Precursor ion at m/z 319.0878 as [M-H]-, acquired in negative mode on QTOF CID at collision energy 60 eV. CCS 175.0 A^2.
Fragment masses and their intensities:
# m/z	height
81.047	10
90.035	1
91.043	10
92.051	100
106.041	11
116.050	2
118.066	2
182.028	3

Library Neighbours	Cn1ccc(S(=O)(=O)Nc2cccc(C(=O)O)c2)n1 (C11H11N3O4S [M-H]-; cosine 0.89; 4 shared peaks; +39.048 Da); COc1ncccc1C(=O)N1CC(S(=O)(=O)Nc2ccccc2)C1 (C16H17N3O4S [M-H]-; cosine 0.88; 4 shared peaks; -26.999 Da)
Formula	C14H16N4O3S
Fragments	182.028 C8H8NO2S-; 106.041 C5H4N3-; 92.051 C6H6N-; 91.043 C6H5N-; 81.047 C4H5N2-
Smiles	Cc1cc(C(=O)N2CC(S(=O)(=O)Nc3ccccc3)C2)[nH]n1
